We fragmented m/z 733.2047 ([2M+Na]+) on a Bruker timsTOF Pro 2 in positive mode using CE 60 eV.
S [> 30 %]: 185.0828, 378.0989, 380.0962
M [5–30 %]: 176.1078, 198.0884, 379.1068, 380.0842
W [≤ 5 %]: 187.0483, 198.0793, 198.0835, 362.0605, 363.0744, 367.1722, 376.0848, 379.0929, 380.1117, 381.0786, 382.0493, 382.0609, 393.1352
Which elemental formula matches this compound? C19H18ClN3O2
Substructures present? methoxy; aniline nitrogen; benzene ring; aryl chloride
Please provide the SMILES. COc1ccc2c(c1NCc1nnc(-c3ccccc3Cl)o1)CCC2
Compound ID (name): N-{[5-(2-chlorophenyl)-1,3,4-oxadiazol-2-yl]methyl}-5-methoxy-2,3-dihydro-1H-inden-4-amine
